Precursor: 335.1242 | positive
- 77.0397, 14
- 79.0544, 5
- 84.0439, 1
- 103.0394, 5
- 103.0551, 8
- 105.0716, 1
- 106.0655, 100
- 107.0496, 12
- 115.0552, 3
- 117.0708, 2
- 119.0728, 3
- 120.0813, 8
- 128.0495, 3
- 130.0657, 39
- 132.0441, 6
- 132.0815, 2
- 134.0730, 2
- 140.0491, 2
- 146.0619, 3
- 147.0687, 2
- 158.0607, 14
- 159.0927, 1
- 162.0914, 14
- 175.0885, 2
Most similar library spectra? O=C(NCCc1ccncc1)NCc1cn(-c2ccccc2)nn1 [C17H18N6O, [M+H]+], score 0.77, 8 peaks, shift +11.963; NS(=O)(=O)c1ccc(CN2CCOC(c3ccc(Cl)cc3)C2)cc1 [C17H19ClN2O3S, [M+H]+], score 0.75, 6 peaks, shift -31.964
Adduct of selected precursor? [M+H]+
State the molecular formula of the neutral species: C16H18N2O6
MS2 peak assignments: 130.0657 C9H8N+; 106.0655 C7H8N+; 77.0397 C6H5+
Substructure-indicative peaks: 77.0397 = phenyl
What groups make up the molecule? carboxylic acid; amide; imide; methoxy; benzene ring
Structure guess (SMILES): c1(NC(=O)C(C)(OC)C(=O)O)ccc(CN2C(=O)CCC2=O)cc1
Instrument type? Bruker timsTOF Pro 2
Collision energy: 60 eV
CCS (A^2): 185.5
